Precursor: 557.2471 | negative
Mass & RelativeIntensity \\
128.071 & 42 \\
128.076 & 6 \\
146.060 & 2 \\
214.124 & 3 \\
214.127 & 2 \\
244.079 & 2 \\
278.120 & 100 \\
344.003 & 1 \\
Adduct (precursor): [2M-H]-
Q: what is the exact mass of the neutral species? 279.1271
Candidate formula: C15H18FNO3
Give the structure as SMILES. O=C(CCc1ccccc1F)NC1(C(=O)O)CCCC1
MS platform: Bruker timsTOF Pro 2
Which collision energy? 40 eV
Collision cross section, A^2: 231.7
